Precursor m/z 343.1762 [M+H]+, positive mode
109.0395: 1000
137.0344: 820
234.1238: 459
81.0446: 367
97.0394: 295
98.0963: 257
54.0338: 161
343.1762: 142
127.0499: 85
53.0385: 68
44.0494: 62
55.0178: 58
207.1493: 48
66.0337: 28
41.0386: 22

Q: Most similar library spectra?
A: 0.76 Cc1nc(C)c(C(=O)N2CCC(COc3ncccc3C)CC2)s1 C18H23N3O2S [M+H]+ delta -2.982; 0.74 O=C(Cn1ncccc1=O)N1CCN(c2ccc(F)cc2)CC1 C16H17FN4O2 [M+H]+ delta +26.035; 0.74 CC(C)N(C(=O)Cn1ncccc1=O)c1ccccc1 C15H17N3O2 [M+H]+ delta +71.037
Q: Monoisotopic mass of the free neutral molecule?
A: 342.1692
Q: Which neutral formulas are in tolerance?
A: C18H22N4O3 (-0.8 ppm), C11H28ClN6O2P (-3.1 ppm), C12H28Cl2N6O (-3.6 ppm); 24 CHNOPSFCl formulas within 5 ppm
Q: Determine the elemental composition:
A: C18H22N4O3
Q: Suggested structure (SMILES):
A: Cc1cccc(OCC2CCCN(C(=O)Cn3ncccc3=O)C2)n1
Q: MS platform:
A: Orbitrap ID-X, MSn scans merged into one pseudo-MS2
Q: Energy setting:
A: NCE 20/30/40/60 merged
